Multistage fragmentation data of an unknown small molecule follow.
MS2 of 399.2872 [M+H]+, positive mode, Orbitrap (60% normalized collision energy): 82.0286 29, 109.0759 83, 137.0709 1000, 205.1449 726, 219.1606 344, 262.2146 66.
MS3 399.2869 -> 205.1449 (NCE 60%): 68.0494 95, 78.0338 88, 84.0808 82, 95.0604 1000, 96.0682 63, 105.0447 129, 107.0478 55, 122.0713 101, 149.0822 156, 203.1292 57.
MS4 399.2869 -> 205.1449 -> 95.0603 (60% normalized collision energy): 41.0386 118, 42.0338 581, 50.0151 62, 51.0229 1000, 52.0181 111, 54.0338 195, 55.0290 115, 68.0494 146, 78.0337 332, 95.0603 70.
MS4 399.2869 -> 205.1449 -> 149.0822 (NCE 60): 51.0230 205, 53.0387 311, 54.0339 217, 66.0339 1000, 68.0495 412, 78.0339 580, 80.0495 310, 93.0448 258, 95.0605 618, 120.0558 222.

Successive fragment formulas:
C22H35N6O+ -(C11H18N2O)-> C11H17N4+ -(C6H10N2)-> C5H7N2+
C22H35N6O+ -(C11H18N2O)-> C11H17N4+ -(C4H8)-> C7H9N4+
Q: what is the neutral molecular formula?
C22H34N6O
Which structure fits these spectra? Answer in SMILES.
Cc1cc(CN(CC(C)C)C(=O)c2cn(C)nc2CC)nc(N2CCCCC2)n1
